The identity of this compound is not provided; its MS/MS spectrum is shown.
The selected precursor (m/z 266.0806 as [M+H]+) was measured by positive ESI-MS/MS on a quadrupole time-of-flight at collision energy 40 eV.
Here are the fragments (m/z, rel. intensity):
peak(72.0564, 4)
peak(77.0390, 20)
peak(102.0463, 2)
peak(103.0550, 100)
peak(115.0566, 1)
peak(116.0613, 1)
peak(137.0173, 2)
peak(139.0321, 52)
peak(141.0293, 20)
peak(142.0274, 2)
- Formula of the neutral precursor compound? C11H12ClN5O
- Structure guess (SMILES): c1ccc(C(C)NC(=O)Cn2cnnn2)cc1Cl
